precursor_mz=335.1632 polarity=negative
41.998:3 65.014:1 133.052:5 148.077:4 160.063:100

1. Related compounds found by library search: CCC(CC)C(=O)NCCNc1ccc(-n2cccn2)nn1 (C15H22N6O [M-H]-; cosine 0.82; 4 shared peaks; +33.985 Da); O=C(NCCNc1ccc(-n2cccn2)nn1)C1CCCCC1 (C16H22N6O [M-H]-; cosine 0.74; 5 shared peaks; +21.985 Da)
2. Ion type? [M-H]-
3. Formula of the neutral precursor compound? C18H20N6O
4. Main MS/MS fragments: 160.063 C7H6N5-; 148.077 C9H10NO-; 133.052 C6H5N4-; 41.998 CNO-
5. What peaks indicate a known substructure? 41.998 = cyanate
6. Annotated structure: CCc1ccc(C(=O)NCCNc2cc(-n3cccn3)ncn2)cc1
7. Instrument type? Orbitrap ID-X
8. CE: 45% (normalized)
